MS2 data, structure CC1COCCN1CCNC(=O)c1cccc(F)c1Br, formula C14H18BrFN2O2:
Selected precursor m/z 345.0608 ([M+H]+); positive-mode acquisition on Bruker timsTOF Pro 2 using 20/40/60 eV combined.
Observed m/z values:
94.0219 0.05
102.0918 0.05
128.1078 0.05
172.9405 0.36
200.9354 1.00
243.9774 0.96
345.0617 0.63
